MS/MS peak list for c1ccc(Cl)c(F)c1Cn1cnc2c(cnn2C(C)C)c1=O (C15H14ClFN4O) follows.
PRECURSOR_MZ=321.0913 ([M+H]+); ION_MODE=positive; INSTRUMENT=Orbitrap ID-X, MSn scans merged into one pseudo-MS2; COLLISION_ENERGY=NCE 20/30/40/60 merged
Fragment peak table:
large (30-100%): 143.0057,279.0444. medium (5-30%): 107.0291,108.0369,321.0914,57.0135,83.0291,116.9901. small (0-5%): 81.0135,94.0396,72.9839,66.9745.
